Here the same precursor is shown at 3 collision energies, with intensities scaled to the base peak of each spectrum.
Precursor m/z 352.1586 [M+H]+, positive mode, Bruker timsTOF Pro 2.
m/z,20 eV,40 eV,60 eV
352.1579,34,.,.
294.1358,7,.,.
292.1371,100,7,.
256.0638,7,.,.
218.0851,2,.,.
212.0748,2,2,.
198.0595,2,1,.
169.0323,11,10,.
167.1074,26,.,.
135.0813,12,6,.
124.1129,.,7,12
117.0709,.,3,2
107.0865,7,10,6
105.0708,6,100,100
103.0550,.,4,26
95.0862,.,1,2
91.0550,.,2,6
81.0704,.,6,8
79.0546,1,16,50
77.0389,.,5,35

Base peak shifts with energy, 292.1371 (C16H22NO2S+) first, then 105.0708 (C8H9+) at the top of the ramp.
fragments: 292.1371 C16H22NO2S+; 169.0323 C8H9O2S+; 167.1074 C10H15O2+; 135.0813 C9H11O+; 124.1129 C8H14N+; 105.0708 C8H9+; 103.0550 C8H7+; 79.0546 C6H7+
formula: C18H25NO4S
smiles: COC(=O)C1CC2CCCCC2N1S(=O)(=O)c1cc(C)ccc1C
